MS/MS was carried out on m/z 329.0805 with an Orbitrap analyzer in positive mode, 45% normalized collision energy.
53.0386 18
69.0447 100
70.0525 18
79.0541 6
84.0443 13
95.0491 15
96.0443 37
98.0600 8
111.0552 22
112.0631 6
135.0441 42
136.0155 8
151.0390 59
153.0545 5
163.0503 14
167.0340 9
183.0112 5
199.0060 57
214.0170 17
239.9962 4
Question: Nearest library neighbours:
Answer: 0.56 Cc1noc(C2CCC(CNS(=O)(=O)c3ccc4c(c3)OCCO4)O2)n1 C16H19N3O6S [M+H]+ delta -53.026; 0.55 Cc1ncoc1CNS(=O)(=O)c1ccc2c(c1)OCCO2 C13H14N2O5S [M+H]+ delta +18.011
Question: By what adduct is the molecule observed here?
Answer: [M+H]+
Question: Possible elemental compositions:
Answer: C13H16N2O6S (+1.0 ppm), C12H18ClFO7 (+2.2 ppm), C14H18ClN2O3P (-3.5 ppm), C11H14Cl2N8 (+4.2 ppm); 48 CHNOPSFCl formulas within 5 ppm
Question: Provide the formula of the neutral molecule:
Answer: C13H16N2O6S
Question: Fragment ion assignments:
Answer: 199.0060 C8H7O4S+, 151.0390 C8H7O3+, 135.0441 C8H7O2+, 96.0443 C5H6NO+, 69.0447 C3H5N2+
Question: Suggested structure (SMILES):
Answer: COc1ccc(S(=O)(=O)NC2CC(=O)N(C)C2)cc1C(=O)O
